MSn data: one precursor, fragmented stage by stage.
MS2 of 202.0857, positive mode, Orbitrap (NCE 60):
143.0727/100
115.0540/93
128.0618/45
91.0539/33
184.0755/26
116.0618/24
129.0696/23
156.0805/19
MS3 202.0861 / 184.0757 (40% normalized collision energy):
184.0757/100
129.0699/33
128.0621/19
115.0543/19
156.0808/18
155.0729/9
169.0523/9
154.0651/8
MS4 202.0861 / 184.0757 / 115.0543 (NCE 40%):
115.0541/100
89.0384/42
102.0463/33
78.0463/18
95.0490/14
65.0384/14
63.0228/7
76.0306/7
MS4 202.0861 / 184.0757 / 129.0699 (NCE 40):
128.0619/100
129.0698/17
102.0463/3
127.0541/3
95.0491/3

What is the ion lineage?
C12H12NO2+, minus H2O gives C12H10NO+, minus C2HNO gives C10H9+
Determine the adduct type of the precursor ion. [M+H]+
What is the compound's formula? C12H11NO2
What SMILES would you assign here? Cn1ccc(C(=O)O)c1-c1ccccc1
